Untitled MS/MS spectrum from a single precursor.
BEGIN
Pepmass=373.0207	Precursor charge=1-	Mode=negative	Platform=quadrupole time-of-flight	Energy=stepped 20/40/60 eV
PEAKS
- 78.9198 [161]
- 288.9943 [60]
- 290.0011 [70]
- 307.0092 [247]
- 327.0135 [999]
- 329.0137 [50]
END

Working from [M+HCOO]-: M = 373.0207 - 44.9982 = 328.0225 Da.
Elemental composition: C13H14BrFN2O2, +0.7 ppm, RDBE 7.
Can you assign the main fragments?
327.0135 C13H13BrFN2O2-, loss of formic acid from the adduct (CH2O2)
307.0092 C13H12BrN2O2-, loss of CH3FO2
78.9198 Br-, loss of C14H15FN2O4; bromide
Answer: C13H14BrFN2O2, CC1CN(C(=O)c2ccc(Br)cc2F)CC1C(N)=O
